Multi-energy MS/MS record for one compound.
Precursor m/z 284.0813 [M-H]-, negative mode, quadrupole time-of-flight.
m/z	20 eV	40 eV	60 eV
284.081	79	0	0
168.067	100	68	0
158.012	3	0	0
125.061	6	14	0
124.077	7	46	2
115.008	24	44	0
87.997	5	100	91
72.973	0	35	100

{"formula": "C12H16ClN3O3", "smiles": "Cn1ncc(Cl)c1C(=O)NC1CCC(C(=O)O)CC1"}
